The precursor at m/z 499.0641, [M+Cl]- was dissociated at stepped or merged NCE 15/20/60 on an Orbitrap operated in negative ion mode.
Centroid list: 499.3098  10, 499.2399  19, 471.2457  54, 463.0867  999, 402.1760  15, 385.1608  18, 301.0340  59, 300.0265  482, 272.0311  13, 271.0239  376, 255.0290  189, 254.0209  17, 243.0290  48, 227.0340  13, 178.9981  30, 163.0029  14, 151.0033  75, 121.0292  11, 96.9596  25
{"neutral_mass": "464.0955", "precursor_ion": "C21H20ClO12-", "fragments": "463.0867 C21H19O12-, 300.0265 C15H8O7-, 271.0239 C14H7O6-, 255.0290 C14H7O5-, 151.0033 C7H3O4-", "neutral_losses": "ClH (hydrogen chloride) to 463.0867", "diagnostic_ions": "151.0033 = flavonoid A-ring RDA ion (1,3A-)", "formula": "C21H20O12", "rdbe": "12", "class": "Phenylpropanoids and polyketides > Flavonoids > Flavonoid glycosides", "np_class": "Shikimates and Phenylpropanoids > Flavonoids", "groups": "phenol, alcohol, glycoside, benzene ring", "smiles": "O=c1c(OC2OC(CO)C(O)C(O)C2O)c(-c2ccc(O)c(O)c2)oc2cc(O)cc(O)c12", "reported_from": "Hypericum perforatum, Malus pumila, among others"}
